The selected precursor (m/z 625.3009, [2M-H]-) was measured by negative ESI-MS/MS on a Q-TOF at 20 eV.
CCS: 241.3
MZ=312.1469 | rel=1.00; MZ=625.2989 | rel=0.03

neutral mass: 313.1539
formula: C16H19N5O2
fragments: 312.1469 C16H18N5O2-
rdbe: 10
